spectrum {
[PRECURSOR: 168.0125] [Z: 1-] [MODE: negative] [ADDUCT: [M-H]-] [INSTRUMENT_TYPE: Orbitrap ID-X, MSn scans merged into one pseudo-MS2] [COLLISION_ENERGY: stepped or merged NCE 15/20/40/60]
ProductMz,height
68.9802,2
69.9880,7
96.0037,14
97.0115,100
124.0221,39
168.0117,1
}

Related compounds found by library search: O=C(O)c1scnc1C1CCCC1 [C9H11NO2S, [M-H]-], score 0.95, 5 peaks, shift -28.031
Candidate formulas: C7H7NO2S (+0.2 ppm), C5HF2N5 (-1.3 ppm)
Formula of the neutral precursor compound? C7H7NO2S
Which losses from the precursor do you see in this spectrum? CO2 (carbon dioxide) to 124.0221
Rings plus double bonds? 5
Annotation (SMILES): O=C(O)c1scnc1C1CC1
Name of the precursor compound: 4-cyclopropyl-1,3-thiazole-5-carboxylic acid
